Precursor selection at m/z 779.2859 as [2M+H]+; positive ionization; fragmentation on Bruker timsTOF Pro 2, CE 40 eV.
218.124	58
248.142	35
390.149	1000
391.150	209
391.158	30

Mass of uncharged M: 389.1409
Q: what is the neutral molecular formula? C19H23N3O4S
Q: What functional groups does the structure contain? amide, sulfone, benzene ring, pyrazole
Structure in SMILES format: O=C(NC1CCc2[nH]ncc2C1)C1(S(=O)(=O)c2ccccc2)CCOCC1
